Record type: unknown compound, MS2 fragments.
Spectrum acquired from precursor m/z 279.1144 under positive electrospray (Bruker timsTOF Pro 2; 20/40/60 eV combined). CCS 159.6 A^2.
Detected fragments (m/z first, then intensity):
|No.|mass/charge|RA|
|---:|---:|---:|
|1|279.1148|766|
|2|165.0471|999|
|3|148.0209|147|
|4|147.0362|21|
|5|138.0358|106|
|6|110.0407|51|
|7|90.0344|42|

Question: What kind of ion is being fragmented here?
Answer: [M+H]+
Question: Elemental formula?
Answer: C14H15FN2O3
Question: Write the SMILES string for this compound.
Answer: O1CCCC(O)(Cn2cnc3cccc(F)c3c2=O)C1
Question: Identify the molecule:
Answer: 5-fluoro-3-[(3-hydroxyoxan-3-yl)methyl]-3,4-dihydroquinazolin-4-one
